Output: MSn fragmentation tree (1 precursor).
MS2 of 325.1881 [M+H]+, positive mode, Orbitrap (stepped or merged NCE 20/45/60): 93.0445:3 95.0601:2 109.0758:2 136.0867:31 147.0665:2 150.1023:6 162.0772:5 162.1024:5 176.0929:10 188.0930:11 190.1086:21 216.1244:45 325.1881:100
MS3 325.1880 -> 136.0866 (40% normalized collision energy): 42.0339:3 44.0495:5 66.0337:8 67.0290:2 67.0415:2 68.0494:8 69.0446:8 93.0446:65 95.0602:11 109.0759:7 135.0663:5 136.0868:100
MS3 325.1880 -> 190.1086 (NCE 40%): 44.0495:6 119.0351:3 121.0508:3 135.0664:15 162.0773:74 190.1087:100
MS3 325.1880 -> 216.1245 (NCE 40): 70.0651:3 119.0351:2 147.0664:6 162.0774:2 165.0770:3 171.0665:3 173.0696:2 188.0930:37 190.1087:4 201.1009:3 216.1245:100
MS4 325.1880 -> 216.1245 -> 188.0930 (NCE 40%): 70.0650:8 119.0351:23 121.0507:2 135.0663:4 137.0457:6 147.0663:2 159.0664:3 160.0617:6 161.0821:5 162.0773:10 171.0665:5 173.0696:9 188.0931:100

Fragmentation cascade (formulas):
C16H21N8+ -(C9H11N5)-> C7H10N3+
C16H21N8+ -(C7H9N3)-> C9H12N5+
C16H21N8+ -(C5H7N3)-> C11H14N5+ -(C2H4)-> C9H10N5+
- Molecular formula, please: C16H20N8
- Output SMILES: CCn1cnc2c(N3CCN(c4ccnc(C)n4)CC3)ncnc21
